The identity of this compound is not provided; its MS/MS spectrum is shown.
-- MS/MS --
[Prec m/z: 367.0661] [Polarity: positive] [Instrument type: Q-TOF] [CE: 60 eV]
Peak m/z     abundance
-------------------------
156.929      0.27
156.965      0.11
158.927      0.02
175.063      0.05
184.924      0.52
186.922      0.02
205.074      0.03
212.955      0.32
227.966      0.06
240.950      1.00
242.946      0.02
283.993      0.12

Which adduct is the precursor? [M+H]+. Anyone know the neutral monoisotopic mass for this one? 366.0579. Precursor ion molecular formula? C16H20BrN2O3+. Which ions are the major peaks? 240.950 C9H6BrO3+; 212.955 C8H6BrO2+; 184.924 C6H2BrO2+. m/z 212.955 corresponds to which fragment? C8H6BrO2+. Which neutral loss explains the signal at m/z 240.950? C7H14N2. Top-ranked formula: C16H19BrN2O3. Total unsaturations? 8. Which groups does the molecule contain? amide; tertiary amine; benzene ring; aryl bromide. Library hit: 8-bromo-N-[2-(1,2,3,6-tetrahydropyridin-1-yl)ethyl]-2,3-dihydro-1,4-benzodioxine-6-carboxamide. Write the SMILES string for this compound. O=C(NCCN1CC=CCC1)c1cc(Br)c2c(c1)OCCO2.
